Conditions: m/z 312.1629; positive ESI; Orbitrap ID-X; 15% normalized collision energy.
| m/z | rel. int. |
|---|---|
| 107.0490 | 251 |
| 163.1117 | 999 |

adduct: [M+H]+
neutral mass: 311.1555
formula: C16H25NO3S
fragments: 163.1117 C11H15O+; 107.0490 C7H7O+
smiles: CCCCOc1ccc(CNC2(C)CCS(=O)(=O)C2)cc1
name: 3-{[(4-butoxyphenyl)methyl]amino}-3-methyl-1lambda6-thiolane-1,1-dione
